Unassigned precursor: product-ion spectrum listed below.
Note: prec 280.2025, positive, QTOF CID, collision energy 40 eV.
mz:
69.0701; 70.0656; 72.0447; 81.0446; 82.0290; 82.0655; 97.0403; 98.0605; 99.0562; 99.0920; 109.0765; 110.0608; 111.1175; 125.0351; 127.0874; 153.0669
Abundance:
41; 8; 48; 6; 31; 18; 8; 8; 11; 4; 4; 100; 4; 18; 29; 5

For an [M+H]+ ion, the uncharged species has mass 280.2025 - 1.0073 = 279.1952 Da.
Candidates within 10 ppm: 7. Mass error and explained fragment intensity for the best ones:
C15H25N3O2 +2.0 ppm, 98%
C12H26FN3O3 -2.1 ppm, 30%
C13H30NO3P -4.0 ppm, 29%
C8H22FN9O +7.5 ppm, 50%
m/z 153.0669: C7H9N2O2+ (C15H25N3O2); unassigned (C8H22FN9O).
The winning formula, C15H25N3O2, shows a +2.0 ppm deviation and RDBE 5.
Fragment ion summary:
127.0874 C6H11N2O+, loss of C9H15NO
125.0351 C5H5N2O2+, loss of C10H21N
110.0608 C6H8NO+, loss of C9H18N2O
82.0655 C5H8N+, loss of C10H18N2O2
82.0290 C4H4NO+, loss of C11H22N2O
72.0447 C3H6NO+, loss of C12H20N2O
69.0701 C5H9+, loss of C10H17N3O2
Substructure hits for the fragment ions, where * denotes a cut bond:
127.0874 *NCc1cc(CC)no1
125.0351 *C(=O)NCc1cc(*)no1
110.0608 *Cc1cc(CC)no1
72.0447 *C(=O)NC(*)C
With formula C15H25N3O2, the structure that explains the spectrum is CCc1cc(CNC(=O)NC(C)C2CCCCC2)on1.
